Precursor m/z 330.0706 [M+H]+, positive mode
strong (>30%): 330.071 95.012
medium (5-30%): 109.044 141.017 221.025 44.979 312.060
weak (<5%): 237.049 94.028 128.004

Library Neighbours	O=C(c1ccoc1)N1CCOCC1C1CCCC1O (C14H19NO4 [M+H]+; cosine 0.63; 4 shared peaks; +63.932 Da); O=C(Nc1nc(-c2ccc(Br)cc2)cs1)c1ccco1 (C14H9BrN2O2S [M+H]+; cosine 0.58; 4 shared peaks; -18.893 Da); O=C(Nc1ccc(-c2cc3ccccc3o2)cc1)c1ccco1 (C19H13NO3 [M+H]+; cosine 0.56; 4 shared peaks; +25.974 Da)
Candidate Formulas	C16H12FN3O2S (-0.3 ppm), C14H14F2NO4P (+1.4 ppm), C18H16ClNOS (-2.4 ppm), C11H12F5N3OS (+3.6 ppm), C9H9F2N9OS (+4.4 ppm); 42 CHNOPSFCl formulas within 5 ppm
Formula	C16H12FN3O2S
Fragments	312.060 C16H11FN3OS+; 221.025 C9H7N3O2S+; 141.017 C7H6FS+; 109.044 C7H6F+; 95.012 C5H3O2+; 44.979 CHS+
Neutral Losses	H2O (water) to 312.060
Diagnostic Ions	109.044 = fluorobenzyl
Smiles	O=C(Nc1ccc(SCc2ccccc2F)nn1)c1ccco1
Instrument	Orbitrap ID-X
Collision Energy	NCE 20/45/60 merged
